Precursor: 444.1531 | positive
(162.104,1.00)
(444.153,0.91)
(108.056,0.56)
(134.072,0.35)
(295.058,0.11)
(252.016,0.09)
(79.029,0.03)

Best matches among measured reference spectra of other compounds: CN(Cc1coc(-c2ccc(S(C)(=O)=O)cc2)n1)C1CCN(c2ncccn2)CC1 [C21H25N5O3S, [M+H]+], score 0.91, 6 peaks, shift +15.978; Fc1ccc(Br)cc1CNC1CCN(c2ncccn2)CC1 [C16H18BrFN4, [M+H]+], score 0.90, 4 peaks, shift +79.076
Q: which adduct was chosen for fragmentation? [M+H]+
Write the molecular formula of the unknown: C21H25N5O2S2
Inferred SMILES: c1cc(-c2nc(CN(C)C3CCN(c4ncccn4)CC3)cs2)ccc1S(C)(=O)=O
Instrument: Bruker timsTOF Pro 2
Which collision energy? 20/40/60 eV combined
CCS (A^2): 209.0
